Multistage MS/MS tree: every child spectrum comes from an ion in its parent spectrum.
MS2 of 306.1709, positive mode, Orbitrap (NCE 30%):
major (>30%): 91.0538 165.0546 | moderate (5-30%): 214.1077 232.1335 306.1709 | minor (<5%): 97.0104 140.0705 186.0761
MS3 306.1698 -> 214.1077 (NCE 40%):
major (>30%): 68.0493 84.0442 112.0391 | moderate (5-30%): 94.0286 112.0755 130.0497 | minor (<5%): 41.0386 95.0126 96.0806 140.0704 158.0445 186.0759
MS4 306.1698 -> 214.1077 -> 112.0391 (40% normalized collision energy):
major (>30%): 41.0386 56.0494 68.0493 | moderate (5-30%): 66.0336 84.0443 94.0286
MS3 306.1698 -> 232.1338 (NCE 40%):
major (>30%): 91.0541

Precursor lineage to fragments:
C17H24NO4+ -(C7H8)-> C10H16NO4+ -(C5H10O2)-> C5H6NO2+
C17H24NO4+ -(C3H6O2)-> C14H18NO2+
PRECURSOR_TYPE:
[M+H]+
State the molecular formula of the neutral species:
C17H23NO4
Putative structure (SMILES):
CCOC(=O)C1CCC(C(=O)OCC)N1Cc1ccccc1
